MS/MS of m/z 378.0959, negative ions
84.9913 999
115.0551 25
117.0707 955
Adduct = [M-H]-
Candidate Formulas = C13H24ClF2NO5S (0.0 ppm), C19H16F3NO4 (+0.1 ppm), C15H12F3N7O2 (+7.2 ppm); 131 CHNOPSFCl formulas within 10 ppm
Formula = C19H16F3NO4
Precursor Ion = C19H15F3NO4-
Smiles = c1(C2CN(C(=O)c3ccccc3OC(F)(F)F)CC2C(=O)O)ccccc1
Instrument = Bruker timsTOF Pro 2
Collision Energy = 40 eV
Ccs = 185.1
